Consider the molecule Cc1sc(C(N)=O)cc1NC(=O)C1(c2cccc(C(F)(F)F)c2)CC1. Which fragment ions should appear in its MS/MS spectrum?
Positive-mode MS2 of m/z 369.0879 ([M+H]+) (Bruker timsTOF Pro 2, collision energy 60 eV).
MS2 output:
115.055 24 C9H7+
116.063 38 C9H8+
125.039 3 C10H5+
142.065 6 C10H8N+
145.045 40 C10H6F+
159.042 6 C8H6F3+
164.044 29 C10H6F2+
165.051 100 C10H7F2+
173.051 3
183.042 7 C10H6F3+
185.058 10 C10H8F3+
Ion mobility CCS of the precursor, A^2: 190.2
